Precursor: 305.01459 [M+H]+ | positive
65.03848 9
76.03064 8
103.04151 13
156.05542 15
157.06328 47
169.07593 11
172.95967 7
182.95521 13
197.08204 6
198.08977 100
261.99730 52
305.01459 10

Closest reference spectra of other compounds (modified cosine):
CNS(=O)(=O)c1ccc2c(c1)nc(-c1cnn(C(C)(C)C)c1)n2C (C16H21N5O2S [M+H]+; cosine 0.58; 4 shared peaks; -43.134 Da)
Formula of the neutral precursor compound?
C11H9BrN6
Detected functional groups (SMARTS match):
benzene ring; pyrazole; aryl bromide
Output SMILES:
c1(-c2nnnn2-c2ccc(Br)cc2)cn[nH]c1C
MS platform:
Orbitrap ID-X, MSn scans merged into one pseudo-MS2
Energy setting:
stepped or merged NCE 20/30/40/60
